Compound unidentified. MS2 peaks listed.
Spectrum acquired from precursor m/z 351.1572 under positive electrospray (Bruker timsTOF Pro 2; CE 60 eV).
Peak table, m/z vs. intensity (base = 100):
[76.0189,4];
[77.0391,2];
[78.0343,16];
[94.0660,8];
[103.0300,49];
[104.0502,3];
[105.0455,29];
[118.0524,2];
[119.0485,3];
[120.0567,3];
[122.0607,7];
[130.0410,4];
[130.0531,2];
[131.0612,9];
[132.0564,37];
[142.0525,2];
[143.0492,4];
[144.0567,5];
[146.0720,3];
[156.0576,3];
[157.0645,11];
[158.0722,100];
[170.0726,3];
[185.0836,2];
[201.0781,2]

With [M+H]+ as the ion type, we get M = 351.1572 - 1.0073 = 350.1499.
74 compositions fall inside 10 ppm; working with C18H18N6O2 (+2.3 ppm; RDBE 13).
So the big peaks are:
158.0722 C9H8N3+, loss of C9H11N3O2
144.0567 C8H6N3+, loss of C10H13N3O2
132.0564 C7H6N3+, loss of C11H13N3O2
131.0612 C8H7N2+, loss of C10H12N4O2
122.0607 C7H8NO+, loss of C11H11N5O
105.0455 C6H5N2+, loss of C12H14N4O2
103.0300 C6H3N2+, loss of C12H16N4O2
94.0660 C6H8N+, loss of C12H11N5O2
78.0343 C5H4N+, loss of C13H15N5O2
The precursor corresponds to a C18H18N6O2 species with structure N#Cc1cccnc1N1CC(N2CC(c3nc(C4CC4)no3)CC2=O)C1.
